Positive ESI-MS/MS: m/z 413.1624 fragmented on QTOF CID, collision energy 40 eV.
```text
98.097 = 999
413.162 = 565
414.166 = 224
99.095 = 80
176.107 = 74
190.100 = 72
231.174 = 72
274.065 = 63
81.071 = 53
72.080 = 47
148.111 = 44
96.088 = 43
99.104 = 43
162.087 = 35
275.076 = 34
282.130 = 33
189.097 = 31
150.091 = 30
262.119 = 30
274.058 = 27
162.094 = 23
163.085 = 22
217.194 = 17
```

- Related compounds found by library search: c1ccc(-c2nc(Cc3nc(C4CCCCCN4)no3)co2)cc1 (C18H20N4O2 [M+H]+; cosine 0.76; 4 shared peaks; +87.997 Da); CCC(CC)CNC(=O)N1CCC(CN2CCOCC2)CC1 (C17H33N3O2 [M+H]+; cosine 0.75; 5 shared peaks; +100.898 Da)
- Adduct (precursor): [M+Na]+
- Formula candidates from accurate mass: C14H29F2N2O6P (+0.1 ppm), C19H26N4O3S (+1.6 ppm), C13H27N8O2PS (+4.2 ppm), C26H27ClO (-4.8 ppm); 104 CHNOPSFCl formulas within 10 ppm
- Elemental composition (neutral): C19H26N4O3S
- Ion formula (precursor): C19H26N4NaO3S+
- Product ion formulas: 274.065 C13H12N3O2S+; 98.097 C6H12N+; 81.071 C6H9+
- Key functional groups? amide, thiazole
- Structure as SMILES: CC(=O)NC1(c2noc(-c3sc(C4CCCOC4)nc3C)n2)CCCCC1
